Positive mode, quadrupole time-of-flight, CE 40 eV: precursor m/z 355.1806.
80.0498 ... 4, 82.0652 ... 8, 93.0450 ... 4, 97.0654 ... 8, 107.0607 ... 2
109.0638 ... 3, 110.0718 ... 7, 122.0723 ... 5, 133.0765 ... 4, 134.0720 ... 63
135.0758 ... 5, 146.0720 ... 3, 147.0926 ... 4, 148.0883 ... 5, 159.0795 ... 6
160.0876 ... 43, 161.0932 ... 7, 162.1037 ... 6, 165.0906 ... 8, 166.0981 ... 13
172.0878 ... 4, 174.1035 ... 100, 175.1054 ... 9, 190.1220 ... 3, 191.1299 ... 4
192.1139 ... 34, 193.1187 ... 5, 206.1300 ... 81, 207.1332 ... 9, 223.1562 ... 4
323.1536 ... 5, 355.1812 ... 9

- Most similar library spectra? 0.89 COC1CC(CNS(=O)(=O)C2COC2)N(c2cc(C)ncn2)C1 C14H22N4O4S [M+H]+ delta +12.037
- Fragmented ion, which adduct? [M+H]+
- Identify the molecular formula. C16H26N4O3S
- Molecular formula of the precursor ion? C16H27N4O3S+
- Structure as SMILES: C1C(OC)CC(CNS(=O)(=O)CC2CCC2)N1c1cc(C)ncn1
